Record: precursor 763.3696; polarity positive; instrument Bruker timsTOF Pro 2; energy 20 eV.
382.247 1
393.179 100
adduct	[2M+Na]+
formula	C21H26N2O4
precursor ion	C42H52N4NaO8+
rdbe	10
